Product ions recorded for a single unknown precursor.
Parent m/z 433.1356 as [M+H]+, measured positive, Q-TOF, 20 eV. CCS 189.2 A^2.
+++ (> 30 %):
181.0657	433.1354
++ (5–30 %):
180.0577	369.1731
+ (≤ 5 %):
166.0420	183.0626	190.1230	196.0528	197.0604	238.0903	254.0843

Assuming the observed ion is [M+H]+, M is 433.1356 - 1.0073 = 432.1283 Da.
The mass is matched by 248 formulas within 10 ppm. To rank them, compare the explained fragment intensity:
C17H22F2N4O5S +1.0 ppm, 100%
C20H24N4O3S2 -1.5 ppm, 100%
C22H25ClN2O3S +2.0 ppm, 100%
Both C22H25ClN2O3S and C20H24N4O3S2 annotate the same product ions, yet the formula is C22H25ClN2O3S (+2.0 ppm, RDBE 11).
Diagnostic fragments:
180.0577 C10H11ClN+, loss of C12H15NO3S
166.0420 C9H9ClN+, loss of C13H17NO3S
Structural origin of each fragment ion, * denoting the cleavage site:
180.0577 *N1CC(C)(C)c2c(Cl)cccc21
Answer: C22H25ClN2O3S, CC(=O)N1CCc2ccc(S(=O)(=O)N3CC(C)(C)c4c(Cl)cccc43)cc2CC1
